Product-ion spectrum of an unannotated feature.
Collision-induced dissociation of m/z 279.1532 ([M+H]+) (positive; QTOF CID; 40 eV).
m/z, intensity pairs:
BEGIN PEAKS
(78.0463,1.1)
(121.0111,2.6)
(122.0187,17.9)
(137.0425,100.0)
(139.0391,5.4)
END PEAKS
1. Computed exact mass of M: 278.1453
2. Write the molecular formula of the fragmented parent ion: C15H23N2OS+
3. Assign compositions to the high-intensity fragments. 137.0425 C8H9S+, 122.0187 C7H6S+
4. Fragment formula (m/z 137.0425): C8H9S+
5. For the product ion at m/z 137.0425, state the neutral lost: C7H14N2O
6. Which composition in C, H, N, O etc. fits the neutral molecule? C15H22N2OS
7. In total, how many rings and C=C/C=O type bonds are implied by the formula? 6
8. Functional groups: amide; tertiary amine; thioether; benzene ring
9. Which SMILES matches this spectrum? CSc1ccc(CN(C)CCC(=O)NC2CC2)cc1
